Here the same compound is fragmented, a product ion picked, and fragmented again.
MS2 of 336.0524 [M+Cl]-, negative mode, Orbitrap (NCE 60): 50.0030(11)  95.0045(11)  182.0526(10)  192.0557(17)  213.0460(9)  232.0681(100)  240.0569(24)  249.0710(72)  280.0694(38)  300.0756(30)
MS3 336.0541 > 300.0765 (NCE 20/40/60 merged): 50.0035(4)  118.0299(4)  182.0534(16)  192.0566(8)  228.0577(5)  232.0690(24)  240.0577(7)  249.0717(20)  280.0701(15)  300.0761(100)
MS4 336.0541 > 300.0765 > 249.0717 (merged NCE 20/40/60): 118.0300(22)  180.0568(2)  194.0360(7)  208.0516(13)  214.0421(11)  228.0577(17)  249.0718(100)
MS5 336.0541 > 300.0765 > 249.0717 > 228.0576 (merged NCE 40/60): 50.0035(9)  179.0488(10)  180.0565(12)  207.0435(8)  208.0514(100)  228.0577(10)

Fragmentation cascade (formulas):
C13H11ClF4N3O- -(ClH)-> C13H10F4N3O- -(CHF2)-> C12H9F2N3O- -(FH2)-> C12H7FN3O-
FORMULA: C13H11F4N3O
SMILES: Cc1nc(Nc2ccc(OC(F)F)cc2)cc(C(F)F)n1
